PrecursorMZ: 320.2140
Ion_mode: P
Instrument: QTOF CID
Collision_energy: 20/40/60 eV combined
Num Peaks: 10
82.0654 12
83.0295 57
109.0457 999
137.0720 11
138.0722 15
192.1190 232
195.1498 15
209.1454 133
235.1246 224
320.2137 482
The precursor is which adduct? [M+H]+. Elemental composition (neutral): C18H26FN3O. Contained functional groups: tertiary amine, urea, benzene ring, piperidine, aryl fluoride. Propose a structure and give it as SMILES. O=C(NCCC1CC1)NC1CCN(Cc2ccccc2F)CC1. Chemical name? 3-(2-cyclopropylethyl)-1-{1-[(2-fluorophenyl)methyl]piperidin-4-yl}urea.
